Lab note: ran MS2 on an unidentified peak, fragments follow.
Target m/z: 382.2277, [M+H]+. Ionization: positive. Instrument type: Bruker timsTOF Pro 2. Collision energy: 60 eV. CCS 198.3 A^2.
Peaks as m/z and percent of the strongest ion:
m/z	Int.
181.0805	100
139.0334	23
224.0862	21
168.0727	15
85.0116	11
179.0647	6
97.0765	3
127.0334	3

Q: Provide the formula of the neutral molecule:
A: C18H31N5O2S
Q: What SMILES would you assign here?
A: CC(O)CN1CCN(C(=O)NCCc2csc(N3CCCC3)n2)CC1C
Q: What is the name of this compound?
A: 4-(2-hydroxypropyl)-3-methyl-N-{2-[2-(pyrrolidin-1-yl)-1,3-thiazol-4-yl]ethyl}piperazine-1-carboxamide
